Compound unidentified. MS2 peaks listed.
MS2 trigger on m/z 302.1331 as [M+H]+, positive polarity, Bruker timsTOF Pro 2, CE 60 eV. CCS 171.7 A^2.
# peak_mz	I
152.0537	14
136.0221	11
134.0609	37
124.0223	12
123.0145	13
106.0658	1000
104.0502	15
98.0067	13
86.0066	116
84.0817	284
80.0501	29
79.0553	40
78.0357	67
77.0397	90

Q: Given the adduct [M+H]+, what is the neutral mass? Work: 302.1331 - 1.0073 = 301.1258 Da.
Mass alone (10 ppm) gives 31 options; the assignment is C16H19N3OS, error +3.1 ppm, RDBE 9.
Peak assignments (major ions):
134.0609 C8H8NO+, loss of C8H12N2S
106.0658 C7H8N+, loss of C9H12N2OS
86.0066 C3H4NS+, loss of C13H16N2O
84.0817 C5H10N+, loss of C11H10N2OS; tetrahydropyridinium (piperidine type)
77.0397 C6H5+, loss of C10H15N3OS
Fragment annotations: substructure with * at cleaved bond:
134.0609 *C(=O)CCc1ccncc1
106.0658 *CCc1ccncc1
86.0066 *c1nccs1
84.0817 *C1CCCCN1*
What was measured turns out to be O=C(CCc1ccncc1)N1CCCCC1c1nccs1, i.e. C16H19N3OS.
